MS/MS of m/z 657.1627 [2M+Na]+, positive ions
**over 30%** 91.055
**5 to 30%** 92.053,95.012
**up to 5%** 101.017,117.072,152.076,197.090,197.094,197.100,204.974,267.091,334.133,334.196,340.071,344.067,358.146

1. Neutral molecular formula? C14H20ClNO3S
2. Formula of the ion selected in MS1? C28H40Cl2N2NaO6S2+
3. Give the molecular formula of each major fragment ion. 92.053 C3H10NS+; 91.055 C7H7+
4. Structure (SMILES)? COc1cc(S(=O)(=O)NC2CCCCCC2)ccc1Cl
5. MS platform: Bruker timsTOF Pro 2
6. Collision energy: 60 eV
7. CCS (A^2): 264.2
